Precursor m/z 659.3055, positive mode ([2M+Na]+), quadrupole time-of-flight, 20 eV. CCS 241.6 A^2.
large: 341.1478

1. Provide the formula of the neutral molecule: C17H22N2O4
2. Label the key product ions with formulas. 341.1478 C17H22N2NaO4+
